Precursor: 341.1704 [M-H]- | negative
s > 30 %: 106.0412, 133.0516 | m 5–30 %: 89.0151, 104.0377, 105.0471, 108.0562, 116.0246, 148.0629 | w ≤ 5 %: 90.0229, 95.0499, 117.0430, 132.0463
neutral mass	342.1780
formula	C15H21F3N6
fragments	148.0629 C6H6N5-, 133.0516 C6H5N4-, 116.0246 C6H2N3-
smiles	Cc1nnc2ccc(NCCC3CCN(CC(F)(F)F)CC3)nn12
instrument	Bruker timsTOF Pro 2
collision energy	60 eV
ccs	185.3
